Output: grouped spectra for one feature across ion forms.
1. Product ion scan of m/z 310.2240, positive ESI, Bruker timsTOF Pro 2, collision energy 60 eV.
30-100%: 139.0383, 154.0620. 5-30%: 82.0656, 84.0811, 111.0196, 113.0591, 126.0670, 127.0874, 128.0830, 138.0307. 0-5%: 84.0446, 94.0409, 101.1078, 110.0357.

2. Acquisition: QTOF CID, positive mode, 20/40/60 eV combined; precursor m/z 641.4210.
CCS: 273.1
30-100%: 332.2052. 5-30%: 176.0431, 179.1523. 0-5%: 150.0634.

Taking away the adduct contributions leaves 309.2167 from 310.2240 as [M+H]+, 309.2159 from 641.4210 as [2M+Na]+.
- MolecularFormula: C15H27N5O2
- Which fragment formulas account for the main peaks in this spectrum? from the [M+H]+ precursor, 154.0620 C6H8N3O2+; 139.0383 C5H5N3O2+; 138.0307 C5H4N3O2+; 128.0830 C5H10N3O+; 84.0811 C5H10N+
- Any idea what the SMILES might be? COc1cc(NC(=O)NCC2CCN(C(C)(C)C)C2)nn1C
